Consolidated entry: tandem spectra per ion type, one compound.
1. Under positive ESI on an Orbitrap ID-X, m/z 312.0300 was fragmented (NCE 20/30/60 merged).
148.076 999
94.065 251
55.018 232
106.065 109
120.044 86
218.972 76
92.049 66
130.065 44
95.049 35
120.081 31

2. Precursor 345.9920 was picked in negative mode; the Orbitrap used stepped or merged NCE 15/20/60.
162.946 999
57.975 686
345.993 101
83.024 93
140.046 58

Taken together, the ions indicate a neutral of 311.0227 from 312.0300 as [M+H]+, 311.0226 from 345.9920 as [M+Cl]-.
FORMULA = C12H13N3OS3
FRAGMENTS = from the [M+Cl]- precursor, 162.946 C3H3N2S3-
SMILES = CSc1nsc(SCCC(=O)Nc2ccccc2)n1
